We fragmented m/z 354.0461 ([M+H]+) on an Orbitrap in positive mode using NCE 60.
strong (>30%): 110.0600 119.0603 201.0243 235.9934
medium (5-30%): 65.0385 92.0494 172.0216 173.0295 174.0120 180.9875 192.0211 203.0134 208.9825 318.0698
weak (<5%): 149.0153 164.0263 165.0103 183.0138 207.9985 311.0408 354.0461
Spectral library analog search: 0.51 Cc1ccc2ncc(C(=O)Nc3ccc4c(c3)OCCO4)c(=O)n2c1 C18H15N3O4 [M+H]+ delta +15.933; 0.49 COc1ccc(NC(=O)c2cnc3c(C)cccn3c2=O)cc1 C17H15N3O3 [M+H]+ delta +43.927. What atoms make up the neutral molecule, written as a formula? C18H12ClN3OS. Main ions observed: 318.0698 C18H12N3OS+, 92.0494 C6H6N+. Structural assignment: Cc1ccnc(-c2nc3scc(-c4ccccc4Cl)c3c(=O)[nH]2)c1.
